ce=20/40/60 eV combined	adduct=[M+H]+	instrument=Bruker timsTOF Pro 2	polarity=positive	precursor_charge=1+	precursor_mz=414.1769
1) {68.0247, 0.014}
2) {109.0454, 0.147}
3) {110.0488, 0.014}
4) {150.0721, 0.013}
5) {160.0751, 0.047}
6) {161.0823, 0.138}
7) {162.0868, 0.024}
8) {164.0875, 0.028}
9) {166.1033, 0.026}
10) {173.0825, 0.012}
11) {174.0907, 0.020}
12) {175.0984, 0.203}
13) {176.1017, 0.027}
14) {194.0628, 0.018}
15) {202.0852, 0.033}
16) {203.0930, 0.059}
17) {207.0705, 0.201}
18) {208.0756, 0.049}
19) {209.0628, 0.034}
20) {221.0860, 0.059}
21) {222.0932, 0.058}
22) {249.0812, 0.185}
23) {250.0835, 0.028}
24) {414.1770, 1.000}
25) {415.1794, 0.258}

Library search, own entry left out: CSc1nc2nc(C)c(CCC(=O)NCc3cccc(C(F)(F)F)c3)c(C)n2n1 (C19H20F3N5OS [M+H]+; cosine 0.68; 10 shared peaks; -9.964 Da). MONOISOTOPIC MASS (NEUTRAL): 413.1686. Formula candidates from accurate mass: C18H31ClF2NO3P (-0.5 ppm), C21H24FN5OS (+2.6 ppm), C20H32ClN3S2 (-7.2 ppm); 119 CHNOPSFCl formulas within 10 ppm. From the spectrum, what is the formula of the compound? C21H24FN5OS. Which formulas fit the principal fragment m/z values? 249.0812 C11H13N4OS+, 161.0823 C8H9N4+, 109.0454 C7H6F+. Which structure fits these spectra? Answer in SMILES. CSc1nc2nc(C)c(CCC(=O)N(Cc3ccccc3F)C3CC3)c(C)n2n1.
